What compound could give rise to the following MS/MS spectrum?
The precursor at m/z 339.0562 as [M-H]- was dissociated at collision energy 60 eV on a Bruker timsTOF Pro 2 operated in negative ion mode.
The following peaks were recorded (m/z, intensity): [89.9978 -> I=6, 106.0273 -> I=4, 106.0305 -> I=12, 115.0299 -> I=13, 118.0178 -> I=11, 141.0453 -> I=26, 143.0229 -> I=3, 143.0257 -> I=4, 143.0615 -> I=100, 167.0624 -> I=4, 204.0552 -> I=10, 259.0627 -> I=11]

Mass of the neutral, [M-H]- basis: 339.0562 + 1.0073 = 340.0635 Da
How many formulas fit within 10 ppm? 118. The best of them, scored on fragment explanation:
C16H12N4O3S +1.4 ppm, 100%
C15H14ClFN2O4 +2.5 ppm, 100%
C11H7F3N8O2 -2.7 ppm, 100%
C14H14FN2O5P +3.1 ppm, 100%
No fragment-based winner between C16H12N4O3S and C11H7F3N8O2; C16H12N4O3S is assigned (+1.4 ppm, RDBE 13).
Peak-by-peak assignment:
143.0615 C9H7N2-, loss of C7H4N2O3S
118.0178 C6H2N2O-, loss of C10H9N2O2S
115.0299 C7H3N2-, loss of C9H8N2O3S
Substructure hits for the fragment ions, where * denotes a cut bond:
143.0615 *Nc1cccc2cccnc12
118.0178 *c1cnc2onc(*)c2c1
Formula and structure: C16H12N4O3S; Cc1noc2ncc(S(=O)(=O)Nc3cccc4cccnc34)cc12
